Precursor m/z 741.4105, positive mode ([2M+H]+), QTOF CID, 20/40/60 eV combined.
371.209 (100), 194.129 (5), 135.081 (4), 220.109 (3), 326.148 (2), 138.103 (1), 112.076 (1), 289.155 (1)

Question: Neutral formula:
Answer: C20H26N4O3
Question: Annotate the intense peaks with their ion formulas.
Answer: 371.209 C20H27N4O3+; 194.129 C10H16N3O+; 135.081 C9H11O+
Question: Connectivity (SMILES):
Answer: CCN1C(=O)CC(C(=O)NCc2cc(C)cc(OC)c2)C1c1nccn1C
